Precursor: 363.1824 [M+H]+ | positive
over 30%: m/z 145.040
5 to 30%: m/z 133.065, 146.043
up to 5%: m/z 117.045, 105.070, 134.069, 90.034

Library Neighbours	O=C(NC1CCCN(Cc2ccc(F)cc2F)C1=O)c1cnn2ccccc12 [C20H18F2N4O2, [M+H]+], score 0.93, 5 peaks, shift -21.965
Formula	C21H22N4O2
Fragments	145.040 C8H5N2O+; 133.065 C9H9O+; 117.045 C7H5N2+
Smiles	CCc1ccc(C(=O)N2CCN(C(=O)c3cnn4ccccc34)CC2)cc1
Instrument	Bruker timsTOF Pro 2
Collision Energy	40 eV
Ccs	188.9
